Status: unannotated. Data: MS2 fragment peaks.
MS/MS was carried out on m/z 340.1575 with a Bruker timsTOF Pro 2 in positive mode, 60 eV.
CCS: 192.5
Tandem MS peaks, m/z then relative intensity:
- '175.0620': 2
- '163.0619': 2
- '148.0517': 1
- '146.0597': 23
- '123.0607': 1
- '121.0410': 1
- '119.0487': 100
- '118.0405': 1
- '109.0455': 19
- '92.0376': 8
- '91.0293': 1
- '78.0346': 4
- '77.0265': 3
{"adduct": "[M+H]+", "formula": "C18H18FN5O", "smiles": "CC(C)(CNC(=O)c1ccc(-n2cncn2)nc1)c1cccc(F)c1"}
